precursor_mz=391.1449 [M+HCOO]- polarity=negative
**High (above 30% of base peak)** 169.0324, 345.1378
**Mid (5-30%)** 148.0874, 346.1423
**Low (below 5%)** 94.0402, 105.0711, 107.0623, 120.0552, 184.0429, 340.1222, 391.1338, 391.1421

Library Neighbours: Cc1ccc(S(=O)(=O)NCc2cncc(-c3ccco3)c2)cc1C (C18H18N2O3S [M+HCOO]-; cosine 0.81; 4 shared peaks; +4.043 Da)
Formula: C17H22N4O2S
Neutral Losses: CH2O2 (formic acid from the adduct) to 345.1378
Rdbe: 9
Smiles: CCc1ccccc1S(=O)(=O)N1CCC(Nc2cccnn2)CC1
Name: N-[1-(2-ethylbenzenesulfonyl)piperidin-4-yl]pyridazin-3-amine
Instrument: Bruker timsTOF Pro 2
Collision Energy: stepped 20/40/60 eV
Ccs: 201.9
